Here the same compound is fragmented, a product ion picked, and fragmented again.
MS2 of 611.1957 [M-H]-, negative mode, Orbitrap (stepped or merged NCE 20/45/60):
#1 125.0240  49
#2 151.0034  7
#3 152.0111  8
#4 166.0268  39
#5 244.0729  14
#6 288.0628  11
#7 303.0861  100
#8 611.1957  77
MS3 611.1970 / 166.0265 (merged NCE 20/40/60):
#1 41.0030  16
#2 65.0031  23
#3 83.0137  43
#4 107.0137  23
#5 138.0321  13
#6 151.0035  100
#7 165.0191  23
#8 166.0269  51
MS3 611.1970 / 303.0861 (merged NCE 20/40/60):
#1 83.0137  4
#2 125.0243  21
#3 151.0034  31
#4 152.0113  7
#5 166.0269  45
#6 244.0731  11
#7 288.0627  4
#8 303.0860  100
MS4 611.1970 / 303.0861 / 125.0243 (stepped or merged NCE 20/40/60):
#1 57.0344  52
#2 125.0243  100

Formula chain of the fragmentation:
C28H35O15-, minus C20H29O11 gives C8H6O4-
C28H35O15-, minus C12H20O9 gives C16H15O6-, minus C10H10O3 gives C6H5O3-
State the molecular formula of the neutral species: C28H36O15
Can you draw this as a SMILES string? COc1ccc(CCC(=O)c2c(O)cc(OC3OC(CO)C(O)C(O)C3OC3OC(C)C(O)C(O)C3O)cc2O)cc1O
Which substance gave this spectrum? neohesperidin dihydrochalcone
